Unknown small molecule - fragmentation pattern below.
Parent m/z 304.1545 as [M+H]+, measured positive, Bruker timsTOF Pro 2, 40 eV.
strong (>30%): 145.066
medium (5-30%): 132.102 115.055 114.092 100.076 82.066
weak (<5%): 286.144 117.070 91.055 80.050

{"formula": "C17H21NO4", "smiles": "COC1CC(CO)N(C(=O)Cc2c(C)oc3ccccc23)C1"}
